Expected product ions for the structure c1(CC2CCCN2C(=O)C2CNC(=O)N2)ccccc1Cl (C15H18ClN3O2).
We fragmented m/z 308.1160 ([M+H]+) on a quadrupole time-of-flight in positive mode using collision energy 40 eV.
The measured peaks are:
85.040 100 / 101.035 11 / 113.035 8 / 125.016 100 / 129.070 3 / 143.086 7 /
144.093 15 / 151.032 14 / 179.063 11 / 196.089 47 / 206.074 9 / 218.073 5 /
235.101 5
CCS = 166.3
